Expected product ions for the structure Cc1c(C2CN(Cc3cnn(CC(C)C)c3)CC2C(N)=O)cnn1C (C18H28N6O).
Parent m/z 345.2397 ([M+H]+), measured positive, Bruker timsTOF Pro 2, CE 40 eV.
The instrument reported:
over 30%: m/z 137.1082 [C8H13N2+]	81.0457 [C4H5N2+]
